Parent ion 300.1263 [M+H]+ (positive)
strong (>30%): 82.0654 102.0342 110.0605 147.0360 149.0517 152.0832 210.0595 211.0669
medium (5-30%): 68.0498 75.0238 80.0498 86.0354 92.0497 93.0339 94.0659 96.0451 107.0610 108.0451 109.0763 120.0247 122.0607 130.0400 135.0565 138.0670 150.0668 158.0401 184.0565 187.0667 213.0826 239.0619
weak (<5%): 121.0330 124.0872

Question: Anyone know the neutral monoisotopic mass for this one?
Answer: 299.1182
Question: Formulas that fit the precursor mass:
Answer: C12H15F2N5O2 (-1.2 ppm), C15H14FN5O (+2.6 ppm), C12H20F3NO2S (+7.8 ppm); 30 CHNOPSFCl formulas within 10 ppm
Question: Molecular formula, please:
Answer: C15H14FN5O
Question: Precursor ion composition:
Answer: C15H15FN5O+
Question: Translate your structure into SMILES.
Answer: n1c(O)cc(C2CCN(c3ccc(C#N)cc3F)C2)nc1N
Question: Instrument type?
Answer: Bruker timsTOF Pro 2
Question: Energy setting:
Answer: 60 eV
Question: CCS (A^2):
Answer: 169.8
